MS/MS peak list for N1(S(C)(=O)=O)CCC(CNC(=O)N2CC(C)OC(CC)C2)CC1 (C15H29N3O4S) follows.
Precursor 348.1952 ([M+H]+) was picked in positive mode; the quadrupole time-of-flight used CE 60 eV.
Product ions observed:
above 30% of base peak: 70.0657 [C4H8N+], 84.0448 [C4H6NO+], 84.0813 [C5H10N+], 85.0886 [C5H11N+], 88.0763 [C4H10NO+], 98.0968 [C6H12N+], 112.1126 [C7H14N+], 130.1232 [C7H16NO+]
5-30%: 68.0499 [C4H6N+], 73.0646 [C4H9O+], 82.0663 [C5H8N+], 83.0858 [C6H11+], 90.0466, 96.0814 [C6H10N+], 97.0883 [C6H11N+], 106.0662 [C7H8N+], 118.0422, 122.0276 [C3H8NO2S+], 151.0867 [C8H11N2O+], 176.0753 [C7H14NO2S+]
